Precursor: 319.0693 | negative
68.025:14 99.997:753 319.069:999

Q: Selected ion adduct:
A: [M-H]-
Q: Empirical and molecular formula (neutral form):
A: C14H16N4OS2
Q: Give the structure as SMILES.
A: Oc1c(C(c2ccsc2)N2CCCCC2)sc2ncnn12
Q: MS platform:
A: Orbitrap ID-X
Q: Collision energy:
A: NCE 20%
